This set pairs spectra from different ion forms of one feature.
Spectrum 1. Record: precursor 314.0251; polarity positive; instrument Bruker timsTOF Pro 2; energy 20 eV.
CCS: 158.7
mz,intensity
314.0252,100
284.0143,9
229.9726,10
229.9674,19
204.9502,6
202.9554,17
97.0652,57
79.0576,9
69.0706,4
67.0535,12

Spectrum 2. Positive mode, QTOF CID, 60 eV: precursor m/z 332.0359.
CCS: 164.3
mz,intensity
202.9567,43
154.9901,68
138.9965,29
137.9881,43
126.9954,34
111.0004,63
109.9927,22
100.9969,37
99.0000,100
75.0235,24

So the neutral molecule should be 331.0284 from 314.0251 as [M+H-H2O]+; 331.0286 from 332.0359 as [M+H]+.
Q: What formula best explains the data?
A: C13H14ClNO5S
Q: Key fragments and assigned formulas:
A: from the [M+H-H2O]+ precursor, 284.0143 C12H11ClNO3S+, 229.9674 C8H5ClNO3S+, 202.9554 C7H4ClO3S+, 97.0652 C6H9O+, 67.0535 C5H7+
Q: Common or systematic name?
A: 2-[(3aR,6aS)-hexahydro-1H-furo[3,4-c]pyrrole-5-sulfonyl]-4-chlorobenzoic acid
Q: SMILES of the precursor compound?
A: O=C(O)c1ccc(Cl)cc1S(=O)(=O)N1CC2COCC2C1
